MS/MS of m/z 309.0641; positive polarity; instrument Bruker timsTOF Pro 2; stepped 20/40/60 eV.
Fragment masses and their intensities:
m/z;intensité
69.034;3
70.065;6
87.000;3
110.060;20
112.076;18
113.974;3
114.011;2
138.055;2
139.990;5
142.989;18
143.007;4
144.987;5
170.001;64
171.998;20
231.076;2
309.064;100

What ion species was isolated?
[M+H]+
Formula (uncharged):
C14H13ClN2O4
Annotated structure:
n1oc(C)c(CC(=O)Nc2cc3c(cc2Cl)OCO3)c1C
